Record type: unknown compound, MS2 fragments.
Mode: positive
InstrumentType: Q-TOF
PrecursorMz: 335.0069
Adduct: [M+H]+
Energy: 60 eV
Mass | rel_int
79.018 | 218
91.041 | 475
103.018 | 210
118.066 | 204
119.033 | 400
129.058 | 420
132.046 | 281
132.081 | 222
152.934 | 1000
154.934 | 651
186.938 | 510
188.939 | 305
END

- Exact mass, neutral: 333.9987
- What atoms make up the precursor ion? C11H16BrN2O3S+
- Single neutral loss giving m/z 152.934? C5H14N2O3S
- Anyone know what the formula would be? C11H15BrN2O3S
- Structure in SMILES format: CCN(CC)C(=O)c1ccc(Br)c(S(N)(=O)=O)c1
